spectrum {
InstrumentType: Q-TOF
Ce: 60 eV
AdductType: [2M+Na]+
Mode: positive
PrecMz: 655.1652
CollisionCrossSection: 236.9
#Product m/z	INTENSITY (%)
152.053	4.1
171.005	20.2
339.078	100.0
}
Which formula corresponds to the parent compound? C16H16N2O3S. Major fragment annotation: 171.005 C8H4NaO3+, 152.053 C8H10NS+. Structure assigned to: 3-{[1-(1,3-thiazol-2-yl)cyclopentyl]carbamoyl}benzoic acid. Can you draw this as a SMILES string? O=C(O)c1cccc(C(=O)NC2(c3nccs3)CCCC2)c1.
